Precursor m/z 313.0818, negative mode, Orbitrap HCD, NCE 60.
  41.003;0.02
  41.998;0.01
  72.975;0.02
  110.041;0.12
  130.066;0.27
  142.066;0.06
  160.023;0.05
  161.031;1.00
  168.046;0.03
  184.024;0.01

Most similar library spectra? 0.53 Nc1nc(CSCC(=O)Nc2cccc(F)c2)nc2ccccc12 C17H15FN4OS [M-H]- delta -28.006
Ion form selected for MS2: [M-H]-
What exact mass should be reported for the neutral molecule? 314.0889
Give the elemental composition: C17H15FN2OS
Major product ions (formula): 161.031 C9H7NS-; 160.023 C9H6NS-; 130.066 C9H8N-; 110.041 C6H5FN-
Identify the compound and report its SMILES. Cc1[nH]c2ccccc2c1SCC(=O)Nc1ccc(F)cc1
